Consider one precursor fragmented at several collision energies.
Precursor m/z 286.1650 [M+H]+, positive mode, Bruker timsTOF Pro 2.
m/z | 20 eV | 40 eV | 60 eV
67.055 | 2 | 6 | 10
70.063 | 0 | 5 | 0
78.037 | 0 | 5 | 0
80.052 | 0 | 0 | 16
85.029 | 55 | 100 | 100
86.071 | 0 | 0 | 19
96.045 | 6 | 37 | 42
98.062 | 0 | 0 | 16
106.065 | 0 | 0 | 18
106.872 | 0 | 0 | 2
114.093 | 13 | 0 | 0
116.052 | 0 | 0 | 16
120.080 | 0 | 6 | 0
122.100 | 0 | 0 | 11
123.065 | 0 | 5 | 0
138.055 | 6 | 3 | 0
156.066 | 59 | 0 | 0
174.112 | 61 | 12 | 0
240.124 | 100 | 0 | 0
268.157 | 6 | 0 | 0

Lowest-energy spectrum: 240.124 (C12H18NO4+) on top. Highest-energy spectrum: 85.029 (C4H5O2+) on top.
Formula	C14H23NO5
Smiles	CCOC1CC1C(=O)N(CCC(=O)O)C1CCOCC1
Name	3-[1-(2-ethoxycyclopropyl)-N-(oxan-4-yl)formamido]propanoic acid
